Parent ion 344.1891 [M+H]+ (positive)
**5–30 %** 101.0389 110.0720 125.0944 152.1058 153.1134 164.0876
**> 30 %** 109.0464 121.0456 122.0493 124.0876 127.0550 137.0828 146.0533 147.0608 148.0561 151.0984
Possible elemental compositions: C18H22FN5O (+2.9 ppm), C13H29NO9 (-7.0 ppm), C15H32ClFNO2P (-7.3 ppm), C15H28F3NO2S (+7.4 ppm); 35 CHNOPSFCl formulas within 10 ppm. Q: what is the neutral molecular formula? C18H22FN5O. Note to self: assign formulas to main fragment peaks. 148.0561 C9H7FN+, 147.0608 C10H8F+, 146.0533 C10H7F+, 121.0456 C8H6F+, 109.0464 C7H6F+. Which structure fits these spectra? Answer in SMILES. c1(CC)nnc2n1CCN(C(C(=O)NC1CC1)c1ccc(F)cc1)C2. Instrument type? Bruker timsTOF Pro 2. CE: 60 eV. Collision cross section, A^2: 181.1.
